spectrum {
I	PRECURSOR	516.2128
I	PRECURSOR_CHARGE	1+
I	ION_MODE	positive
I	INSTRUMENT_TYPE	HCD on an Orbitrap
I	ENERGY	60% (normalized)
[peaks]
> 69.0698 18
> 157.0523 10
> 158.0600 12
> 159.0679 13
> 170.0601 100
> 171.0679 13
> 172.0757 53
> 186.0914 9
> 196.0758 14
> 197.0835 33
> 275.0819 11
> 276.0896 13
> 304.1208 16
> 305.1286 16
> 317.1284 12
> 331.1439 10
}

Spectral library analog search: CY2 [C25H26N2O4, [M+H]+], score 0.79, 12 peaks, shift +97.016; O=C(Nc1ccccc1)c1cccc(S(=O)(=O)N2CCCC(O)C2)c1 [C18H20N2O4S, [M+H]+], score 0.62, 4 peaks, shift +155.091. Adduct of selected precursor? [M]+. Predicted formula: C29H30N3O6+. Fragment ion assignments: 304.1208 C19H16N2O2+, 197.0835 C13H11NO+, 172.0757 C11H10NO+, 170.0601 C11H8NO+, 69.0698 C5H9+. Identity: CY2-SE. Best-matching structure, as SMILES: CCN1C(=CC=Cc2oc3ccccc3[n+]2CCCCCC(=O)ON2C(=O)CCC2=O)Oc2ccccc21.
